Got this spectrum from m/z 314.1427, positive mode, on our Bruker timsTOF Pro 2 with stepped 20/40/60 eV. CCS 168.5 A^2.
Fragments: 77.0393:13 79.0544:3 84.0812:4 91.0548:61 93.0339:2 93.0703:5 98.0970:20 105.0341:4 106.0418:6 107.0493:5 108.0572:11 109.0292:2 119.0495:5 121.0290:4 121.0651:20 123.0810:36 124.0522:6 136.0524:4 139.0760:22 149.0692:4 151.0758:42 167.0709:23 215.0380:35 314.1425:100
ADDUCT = [M+H]+
PRECURSOR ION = C15H24NO4S+
FORMULA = C15H23NO4S
GROUPS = methoxy; sulfonamide; benzene ring; piperidine
SMILES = COc1cc(S(=O)(=O)N2CCCC(C)C2)c(OC)cc1C
NAME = 1-(2,5-dimethoxy-4-methylbenzenesulfonyl)-3-methylpiperidine
